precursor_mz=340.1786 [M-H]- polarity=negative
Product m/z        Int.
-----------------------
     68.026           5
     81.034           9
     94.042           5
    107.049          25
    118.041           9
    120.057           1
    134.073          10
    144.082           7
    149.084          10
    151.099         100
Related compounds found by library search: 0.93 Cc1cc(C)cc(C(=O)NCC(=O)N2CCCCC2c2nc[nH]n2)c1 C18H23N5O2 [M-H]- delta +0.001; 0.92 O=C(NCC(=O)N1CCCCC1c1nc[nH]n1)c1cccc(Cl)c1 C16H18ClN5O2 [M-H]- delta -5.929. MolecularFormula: C18H23N5O2. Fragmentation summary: 151.099 C7H11N4-, 149.084 C7H9N4-, 134.073 C7H8N3-, 118.041 C6H4N3-, 107.049 C7H7O-. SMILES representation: Cc1ccc(C(=O)NCC(=O)N2CCCCC2c2nc[nH]n2)cc1C. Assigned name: 3,4-dimethyl-N-{2-oxo-2-[2-(1H-1,2,4-triazol-3-yl)piperidin-1-yl]ethyl}benzamide. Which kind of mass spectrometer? Bruker timsTOF Pro 2. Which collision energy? 60 eV. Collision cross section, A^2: 185.9.
